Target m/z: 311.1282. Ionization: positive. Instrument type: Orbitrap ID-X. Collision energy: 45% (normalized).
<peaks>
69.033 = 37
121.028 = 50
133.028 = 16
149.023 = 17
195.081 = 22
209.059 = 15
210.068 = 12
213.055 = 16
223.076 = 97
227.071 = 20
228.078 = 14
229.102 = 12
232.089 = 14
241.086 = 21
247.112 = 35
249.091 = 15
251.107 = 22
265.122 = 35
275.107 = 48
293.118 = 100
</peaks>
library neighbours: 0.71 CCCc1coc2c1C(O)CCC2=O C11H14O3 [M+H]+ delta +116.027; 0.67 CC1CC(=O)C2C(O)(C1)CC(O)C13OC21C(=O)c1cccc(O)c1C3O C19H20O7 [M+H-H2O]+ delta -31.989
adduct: [M+H-H2O]+
candidate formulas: C10H22FN4O5P (+0.9 ppm), C19H20O5 (+1.3 ppm), C20H24S2 (-1.4 ppm); 25 CHNOPSFCl formulas within 5 ppm
formula: C19H20O5
rdbe: 10
groups: ketone; phenol; alcohol; benzene ring
name: Panglimycin C
smiles: CC1CC(=O)C2=C(CCC3(O)C2C(=O)c2cccc(O)c2C3O)C1
